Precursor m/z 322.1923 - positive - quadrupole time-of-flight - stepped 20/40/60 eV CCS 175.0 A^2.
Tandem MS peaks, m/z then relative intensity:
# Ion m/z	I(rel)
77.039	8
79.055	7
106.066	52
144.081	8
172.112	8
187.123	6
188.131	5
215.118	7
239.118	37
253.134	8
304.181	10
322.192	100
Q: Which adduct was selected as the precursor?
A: [M+H]+
Q: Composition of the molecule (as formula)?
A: C20H23N3O
Q: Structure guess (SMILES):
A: CCc1ccnc(C(=O)N2CC3CCCN3Cc3ccccc32)c1
